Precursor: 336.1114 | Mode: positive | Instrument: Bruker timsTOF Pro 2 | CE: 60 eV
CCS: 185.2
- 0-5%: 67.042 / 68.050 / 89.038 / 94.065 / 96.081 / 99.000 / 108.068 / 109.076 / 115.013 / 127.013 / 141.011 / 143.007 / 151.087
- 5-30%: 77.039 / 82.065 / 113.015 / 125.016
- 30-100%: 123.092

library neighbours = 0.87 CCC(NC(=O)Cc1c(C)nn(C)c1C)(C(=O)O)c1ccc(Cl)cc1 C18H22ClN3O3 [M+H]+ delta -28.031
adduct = [M+H]+
formula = C16H18ClN3O3
precursor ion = C16H19ClN3O3+
diagnostic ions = 125.016 = chlorobenzyl; 77.039 = phenyl
groups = carboxylic acid; amide; benzene ring; pyrazole; aryl chloride
smiles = Cc1nn(C)c(C)c1CC(=O)NC(C(=O)O)c1ccc(Cl)cc1
